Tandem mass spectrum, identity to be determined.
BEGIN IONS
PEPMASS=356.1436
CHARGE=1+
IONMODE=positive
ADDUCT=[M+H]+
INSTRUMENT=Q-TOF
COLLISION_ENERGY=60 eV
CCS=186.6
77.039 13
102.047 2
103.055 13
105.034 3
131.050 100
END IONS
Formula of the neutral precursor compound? C19H21N3O2S
What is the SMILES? CC(=O)NC1(c2nc(C)cs2)CCN(Cc2cc3ccccc3o2)C1
